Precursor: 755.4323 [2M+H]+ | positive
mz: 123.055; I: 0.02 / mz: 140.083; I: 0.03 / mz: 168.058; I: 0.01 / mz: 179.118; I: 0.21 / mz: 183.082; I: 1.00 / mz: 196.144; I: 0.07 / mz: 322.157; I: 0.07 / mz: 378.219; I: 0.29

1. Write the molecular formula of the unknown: C20H28FN3O3
2. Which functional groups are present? amide; methoxy; benzene ring; pyrazole; aryl fluoride
3. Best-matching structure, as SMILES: CCc1c(C(=O)NC(C)c2cc(OC)c(OC)cc2F)cnn1CC(C)C
4. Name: 5-ethyl-N-[1-(2-fluoro-4,5-dimethoxyphenyl)ethyl]-1-(2-methylpropyl)-1H-pyrazole-4-carboxamide
5. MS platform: Bruker timsTOF Pro 2
6. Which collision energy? 60 eV
7. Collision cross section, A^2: 278.3
